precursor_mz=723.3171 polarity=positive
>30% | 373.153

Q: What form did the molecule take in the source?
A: [2M+Na]+
Q: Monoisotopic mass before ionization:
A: 350.1630
Q: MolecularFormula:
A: C21H22N2O3
Q: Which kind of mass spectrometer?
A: Bruker timsTOF Pro 2
Q: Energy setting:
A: 40 eV
Q: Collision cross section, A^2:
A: 273.3
